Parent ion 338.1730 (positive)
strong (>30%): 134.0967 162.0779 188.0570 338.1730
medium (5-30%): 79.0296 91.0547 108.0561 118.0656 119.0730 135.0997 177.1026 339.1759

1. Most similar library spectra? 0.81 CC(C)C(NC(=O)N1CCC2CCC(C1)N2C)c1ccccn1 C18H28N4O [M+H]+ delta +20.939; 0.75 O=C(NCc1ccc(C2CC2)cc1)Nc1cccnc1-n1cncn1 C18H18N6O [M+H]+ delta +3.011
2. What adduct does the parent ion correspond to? [M+H]+
3. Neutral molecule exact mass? 337.1651
4. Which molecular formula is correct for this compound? C17H19N7O
5. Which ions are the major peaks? 188.0570 C8H6N5O+, 177.1026 C10H13N2O+, 162.0779 C7H8N5+, 134.0967 C9H12N+, 119.0730 C8H9N+, 118.0656 C8H8N+, 91.0547 C7H7+, 79.0296 C4H3N2+
6. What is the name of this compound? 1-{[3-(dimethylamino)phenyl]methyl}-3-[1-(pyrimidin-2-yl)-1H-pyrazol-4-yl]urea
7. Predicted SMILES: CN(C)c1cccc(CNC(=O)Nc2cnn(-c3ncccn3)c2)c1
8. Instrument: Bruker timsTOF Pro 2
9. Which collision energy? 20/40/60 eV combined
10. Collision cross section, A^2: 178.6
